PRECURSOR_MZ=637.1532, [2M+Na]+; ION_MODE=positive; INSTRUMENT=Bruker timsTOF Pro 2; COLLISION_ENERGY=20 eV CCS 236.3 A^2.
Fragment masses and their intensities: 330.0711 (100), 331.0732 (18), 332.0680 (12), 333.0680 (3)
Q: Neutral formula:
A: C14H17N3OS2
Q: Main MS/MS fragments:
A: 330.0711 C14H17N3NaOS2+
